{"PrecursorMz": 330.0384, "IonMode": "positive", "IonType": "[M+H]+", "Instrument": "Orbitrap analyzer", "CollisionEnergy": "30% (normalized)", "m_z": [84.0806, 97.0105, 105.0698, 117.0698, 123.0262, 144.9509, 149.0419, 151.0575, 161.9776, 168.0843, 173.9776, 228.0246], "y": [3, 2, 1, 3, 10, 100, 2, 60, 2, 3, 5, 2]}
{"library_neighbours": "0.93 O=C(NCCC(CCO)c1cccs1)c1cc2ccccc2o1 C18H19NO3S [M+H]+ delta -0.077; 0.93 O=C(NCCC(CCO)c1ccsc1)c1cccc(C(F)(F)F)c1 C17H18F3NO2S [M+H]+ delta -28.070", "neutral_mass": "329.0311", "candidate_formulas": "C14H16ClNO2S2 (+0.1 ppm), C8H8F4N5O3P (+3.1 ppm), C17H6F3NO3 (+3.5 ppm); 53 CHNOPSFCl formulas within 5 ppm", "formula": "C14H16ClNO2S2", "fragments": "173.9776 C6H5ClNOS+, 151.0575 C9H11S+, 144.9509 C5H2ClOS+, 123.0262 C7H7S+", "smiles": "O=C(NCCC(CCO)c1cccs1)c1ccc(Cl)s1"}
